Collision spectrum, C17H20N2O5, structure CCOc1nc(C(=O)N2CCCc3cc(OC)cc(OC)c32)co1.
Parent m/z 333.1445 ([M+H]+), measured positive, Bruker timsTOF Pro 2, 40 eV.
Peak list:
Mass       height     label
--------------------------------
112.004    13.6       C4H2NO3+
178.087    100.0      C10H12NO2+
193.110    71.5       C11H15NO2+
200.095    4.3
203.083    5.0        C11H11N2O2+
215.082    7.9        C12H11N2O2+
230.105    10.8
232.098    6.5
241.061    14.8       C13H9N2O3+
245.093    9.2        C13H13N2O3+
255.077    4.0        C14H11N2O3+
256.085    17.0       C14H12N2O3+
Ion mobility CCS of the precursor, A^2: 176.7
